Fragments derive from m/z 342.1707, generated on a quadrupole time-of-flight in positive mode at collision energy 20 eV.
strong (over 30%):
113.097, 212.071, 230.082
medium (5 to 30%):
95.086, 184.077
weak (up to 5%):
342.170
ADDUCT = [M+H]+
CANDIDATE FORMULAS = C17H24FNO5 (-1.3 ppm), C12H25ClFN5O3 (+1.3 ppm), C21H19N5 (-1.8 ppm), C20H23NO4 (+2.1 ppm), C10H21F2N7O4 (+3.3 ppm); 40 CHNOPSFCl formulas within 10 ppm
FORMULA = C20H23NO4
FRAGMENTS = 230.082 C13H12NO3+; 212.071 C13H10NO2+; 113.097 C7H13O+
GROUPS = ester; benzene ring
SMILES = CC(OC(=O)c1nc(-c2ccccc2)oc1C1CC1)C1CCOCC1
